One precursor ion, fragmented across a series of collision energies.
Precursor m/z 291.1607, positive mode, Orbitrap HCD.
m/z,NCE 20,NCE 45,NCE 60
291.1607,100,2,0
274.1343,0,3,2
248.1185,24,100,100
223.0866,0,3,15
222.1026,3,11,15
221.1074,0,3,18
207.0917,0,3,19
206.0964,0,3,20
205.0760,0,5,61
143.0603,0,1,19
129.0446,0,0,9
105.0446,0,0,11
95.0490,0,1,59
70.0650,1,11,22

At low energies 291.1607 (C18H19N4+) dominates the spectrum; 248.1185 (C16H14N3+) does so at high energies.
Which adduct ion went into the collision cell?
[M+H]+
What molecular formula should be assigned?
C18H18N4
In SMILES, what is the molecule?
c1ccc(-c2nc(N3CCNCC3)nc3ccccc23)cc1
Known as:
4-phenyl-2-(piperazin-1-yl)quinazoline
